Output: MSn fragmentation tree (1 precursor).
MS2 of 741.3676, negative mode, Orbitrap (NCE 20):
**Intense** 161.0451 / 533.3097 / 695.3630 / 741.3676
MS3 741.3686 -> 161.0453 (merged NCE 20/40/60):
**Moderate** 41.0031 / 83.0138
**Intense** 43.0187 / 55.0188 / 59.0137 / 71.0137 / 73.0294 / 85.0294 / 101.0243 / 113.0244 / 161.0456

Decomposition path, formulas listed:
C37H57O15- -(C31H48O10)-> C6H9O5-
Q: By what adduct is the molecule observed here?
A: [M+HCOO]-
Q: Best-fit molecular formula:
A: C36H56O13
Q: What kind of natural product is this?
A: Terpenoids / Steroids / Cardenolides
Q: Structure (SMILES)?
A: C1CC2(O)C3CCC4(O)CC(OC5CC(OC)C(OC6OC(CO)C(O)C(O)C6O)C(C)O5)CCC4(C)C3CCC2(C)C1C1=CC(=O)OC1
Q: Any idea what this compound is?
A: Periplocin
